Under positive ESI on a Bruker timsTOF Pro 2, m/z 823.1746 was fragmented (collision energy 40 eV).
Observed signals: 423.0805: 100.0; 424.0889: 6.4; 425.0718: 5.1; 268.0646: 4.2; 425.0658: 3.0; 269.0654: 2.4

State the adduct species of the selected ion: [2M+Na]+. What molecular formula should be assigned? C20H20N2O3S2.
